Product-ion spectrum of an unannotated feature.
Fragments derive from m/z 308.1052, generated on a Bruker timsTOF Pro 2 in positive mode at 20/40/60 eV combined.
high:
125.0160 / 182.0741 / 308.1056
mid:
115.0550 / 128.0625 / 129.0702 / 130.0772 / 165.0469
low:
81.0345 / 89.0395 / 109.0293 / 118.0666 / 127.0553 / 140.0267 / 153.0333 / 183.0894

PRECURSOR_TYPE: [M+H]+. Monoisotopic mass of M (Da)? 307.0975. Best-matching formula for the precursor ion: C16H19ClNO3+. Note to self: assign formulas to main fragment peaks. 182.0741 C10H13ClN+; 165.0469 C10H10Cl+; 130.0772 C10H10+; 129.0702 C10H9+; 128.0625 C10H8+; 125.0160 C7H6Cl+; 115.0550 C9H7+; 81.0345 C5H5O+. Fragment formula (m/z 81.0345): C5H5O+. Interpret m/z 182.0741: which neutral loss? C6H6O3. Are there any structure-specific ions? 125.0160 = chlorobenzyl. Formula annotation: C16H18ClNO3. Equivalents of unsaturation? 8. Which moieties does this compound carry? lactone, amide, benzene ring, aryl chloride. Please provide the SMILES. O=C(CC1COC(=O)C1)NC1(Cc2cccc(Cl)c2)CC1. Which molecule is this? N-{1-[(3-chlorophenyl)methyl]cyclopropyl}-2-(5-oxooxolan-3-yl)acetamide.
